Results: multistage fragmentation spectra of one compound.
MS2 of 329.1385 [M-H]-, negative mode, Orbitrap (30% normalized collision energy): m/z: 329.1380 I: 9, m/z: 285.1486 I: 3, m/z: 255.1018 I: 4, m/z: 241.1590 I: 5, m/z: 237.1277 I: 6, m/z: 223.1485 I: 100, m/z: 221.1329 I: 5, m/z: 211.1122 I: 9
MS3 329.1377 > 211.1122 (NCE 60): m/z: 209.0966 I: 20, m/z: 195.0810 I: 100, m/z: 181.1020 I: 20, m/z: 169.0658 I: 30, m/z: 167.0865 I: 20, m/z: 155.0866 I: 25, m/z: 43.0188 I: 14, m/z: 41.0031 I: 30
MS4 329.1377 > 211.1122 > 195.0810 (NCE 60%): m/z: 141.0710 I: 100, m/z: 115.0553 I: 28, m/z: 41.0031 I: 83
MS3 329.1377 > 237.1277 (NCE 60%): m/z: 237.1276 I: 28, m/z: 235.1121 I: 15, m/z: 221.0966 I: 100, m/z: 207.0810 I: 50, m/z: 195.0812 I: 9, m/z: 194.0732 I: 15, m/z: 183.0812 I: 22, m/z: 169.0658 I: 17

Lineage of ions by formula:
C19H21O5- -(C4H6O4)-> C15H15O- -(CH4)-> C14H11O-
C19H21O5- -(C2H4O4)-> C17H17O-
1. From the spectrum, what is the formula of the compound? C19H22O5
2. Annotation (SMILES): C1(C(=O)O)C2C3(C=CC(O)C2(C)C(=O)O3)C2CCC3CC12CC3=C
3. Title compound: Gibberellin A7
